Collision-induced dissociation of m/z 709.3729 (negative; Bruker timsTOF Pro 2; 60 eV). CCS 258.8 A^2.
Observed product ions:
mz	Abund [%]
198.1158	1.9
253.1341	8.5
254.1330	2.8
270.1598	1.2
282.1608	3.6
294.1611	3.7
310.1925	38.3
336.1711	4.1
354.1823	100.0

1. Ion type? [2M-H]-
2. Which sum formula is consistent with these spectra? C20H25N3O3
3. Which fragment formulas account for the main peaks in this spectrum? 354.1823 C20H24N3O3-; 336.1711 C20H22N3O2-; 310.1925 C19H24N3O-; 294.1611 C18H20N3O-; 253.1341 C16H17N2O-
4. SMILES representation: CCN(C(=O)c1ccc(-n2nc(C)c(CCC(=O)O)c2C)cc1)C1CC1
5. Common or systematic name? 3-(1-{4-[cyclopropyl(ethyl)carbamoyl]phenyl}-3,5-dimethyl-1H-pyrazol-4-yl)propanoic acid
